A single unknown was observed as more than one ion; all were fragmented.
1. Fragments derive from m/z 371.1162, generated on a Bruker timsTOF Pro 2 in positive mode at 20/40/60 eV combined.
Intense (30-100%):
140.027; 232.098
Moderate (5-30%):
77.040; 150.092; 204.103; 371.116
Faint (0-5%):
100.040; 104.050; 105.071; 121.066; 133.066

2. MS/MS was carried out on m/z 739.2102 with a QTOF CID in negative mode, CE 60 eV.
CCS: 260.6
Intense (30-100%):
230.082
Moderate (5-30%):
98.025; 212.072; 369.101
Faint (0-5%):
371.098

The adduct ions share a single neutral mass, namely 370.1089 from 371.1162 as [M+H]+, 370.1087 from 739.2102 as [2M-H]-.
formula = C20H19ClN2O3
fragments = from the [2M-H]- precursor, 369.101 C20H18ClN2O3-; 230.082 C13H12NO3-; 212.072 C13H10NO2-; 98.025 C4H4NO2-
smiles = O=C(C1CC(=O)N(c2ccccc2Cl)C1)N1CCc2c(O)cccc2C1
